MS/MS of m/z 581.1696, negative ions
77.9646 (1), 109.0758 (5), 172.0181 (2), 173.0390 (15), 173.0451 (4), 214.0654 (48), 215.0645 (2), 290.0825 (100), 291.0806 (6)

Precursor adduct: [2M-H]-
Determine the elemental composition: C10H17N3O5S
Q: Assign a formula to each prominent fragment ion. 214.0654 C8H12N3O2S-; 173.0390 C6H9N2O2S-; 109.0758 C6H9N2-
Identify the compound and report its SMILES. COCC(NS(=O)(=O)c1cnn(C(C)C)c1)C(=O)O
MS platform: Bruker timsTOF Pro 2
Which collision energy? stepped 20/40/60 eV
CCS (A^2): 221.3
